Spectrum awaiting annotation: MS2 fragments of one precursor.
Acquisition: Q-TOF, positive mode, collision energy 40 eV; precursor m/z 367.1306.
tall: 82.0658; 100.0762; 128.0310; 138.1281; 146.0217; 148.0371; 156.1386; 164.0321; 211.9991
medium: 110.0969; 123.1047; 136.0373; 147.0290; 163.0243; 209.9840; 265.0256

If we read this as [M+H]+, the neutral should be 367.1306 - 1.0073 = 366.1233 Da.
Filtering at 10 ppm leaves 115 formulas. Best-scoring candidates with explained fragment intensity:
C14H20F2N2O7 -1.5 ppm, 86%
C17H19FN2O6 +1.7 ppm, 85%
C15H21F3N2O3S +2.3 ppm, 100%
C13H18N8O3S +2.9 ppm, 88%
The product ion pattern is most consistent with C15H21F3N2O3S (mass error +2.3 ppm, RDBE 5).
Diagnostic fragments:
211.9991 C6H5F3NO2S+, loss of C9H17NO
156.1386 C9H18NO+, loss of C6H4F3NO2S
148.0371 C6H5F3N+, loss of C9H17NO3S
138.1281 C9H16N+, loss of C6H6F3NO3S
128.0310 C6H4F2N+, loss of C9H18FNO3S
100.0762 C5H10NO+, loss of C10H12F3NO2S
82.0658 C5H8N+, loss of C10H14F3NO3S
Which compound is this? 4-tert-butyl-1-{[6-(trifluoromethyl)pyridin-3-yl]sulfonyl}piperidin-3-ol, C15H21F3N2O3S, SMILES CC(C)(C)C1CCN(S(=O)(=O)c2ccc(C(F)(F)F)nc2)CC1O.
